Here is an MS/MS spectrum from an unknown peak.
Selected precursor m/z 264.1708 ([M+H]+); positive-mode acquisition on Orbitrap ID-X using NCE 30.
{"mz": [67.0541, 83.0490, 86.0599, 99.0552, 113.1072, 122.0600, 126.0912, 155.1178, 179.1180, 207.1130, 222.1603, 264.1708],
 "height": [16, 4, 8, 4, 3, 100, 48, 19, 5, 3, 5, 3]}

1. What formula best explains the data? C14H21N3O2
2. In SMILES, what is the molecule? CC1(C)CC(=O)NCCN1Cc1ncc(C2CC2)o1
